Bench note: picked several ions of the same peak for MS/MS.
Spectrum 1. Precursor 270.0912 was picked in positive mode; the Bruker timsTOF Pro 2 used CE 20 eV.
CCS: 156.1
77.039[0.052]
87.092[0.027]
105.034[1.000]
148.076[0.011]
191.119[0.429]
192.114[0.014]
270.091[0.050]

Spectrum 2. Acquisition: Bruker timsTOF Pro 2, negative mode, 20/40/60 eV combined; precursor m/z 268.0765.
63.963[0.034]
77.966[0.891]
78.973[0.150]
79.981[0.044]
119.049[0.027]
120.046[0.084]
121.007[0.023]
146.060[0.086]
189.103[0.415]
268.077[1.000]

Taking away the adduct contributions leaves 269.0839 from 270.0912 as [M+H]+; 269.0838 from 268.0765 as [M-H]-.
FORMULA	C11H15N3O3S
FRAGMENTS	from the [M-H]- precursor, 189.103 C11H13N2O-, 146.060 C9H8NO-, 120.046 C7H6NO-, 78.973 HNO2S-, 77.966 NO2S-
SMILES	NS(=O)(=O)N1CCN(C(=O)c2ccccc2)CC1
NAME	4-benzoylpiperazine-1-sulfonamide
